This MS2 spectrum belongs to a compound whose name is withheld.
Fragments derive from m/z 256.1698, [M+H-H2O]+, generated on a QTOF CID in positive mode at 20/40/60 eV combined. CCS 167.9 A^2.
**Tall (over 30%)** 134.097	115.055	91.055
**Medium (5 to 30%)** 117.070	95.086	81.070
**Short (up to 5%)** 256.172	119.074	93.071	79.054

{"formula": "C17H23NO2", "groups": "amide, alcohol, benzene ring", "smiles": "c1cccc(C2(NC(=O)CC3(O)CCCCC3)CC2)c1"}
